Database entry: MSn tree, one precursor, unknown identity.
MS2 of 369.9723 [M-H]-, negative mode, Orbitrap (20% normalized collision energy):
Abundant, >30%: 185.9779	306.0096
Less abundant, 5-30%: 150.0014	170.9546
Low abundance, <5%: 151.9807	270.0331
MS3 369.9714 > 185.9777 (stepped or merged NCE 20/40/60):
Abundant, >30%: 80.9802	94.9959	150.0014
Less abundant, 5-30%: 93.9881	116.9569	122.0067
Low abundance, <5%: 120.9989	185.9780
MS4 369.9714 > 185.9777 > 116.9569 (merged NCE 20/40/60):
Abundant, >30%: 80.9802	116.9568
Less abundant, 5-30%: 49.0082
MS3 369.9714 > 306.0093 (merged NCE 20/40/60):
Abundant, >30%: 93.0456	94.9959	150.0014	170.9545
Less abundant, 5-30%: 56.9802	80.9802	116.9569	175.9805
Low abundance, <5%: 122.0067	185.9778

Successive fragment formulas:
C13H9ClN3O4S2- -(C6H4N2O3S)-> C7H5ClNOS- -(C3H3NO)-> C4H2ClS-
C13H9ClN3O4S2- -(O2S)-> C13H9ClN3O2S-
What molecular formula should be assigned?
C13H10ClN3O4S2
Any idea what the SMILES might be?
n1ccccc1NC(=O)C1=C(O)c2sc(Cl)cc2S(=O)(=O)N1C
So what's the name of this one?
Lornoxicam
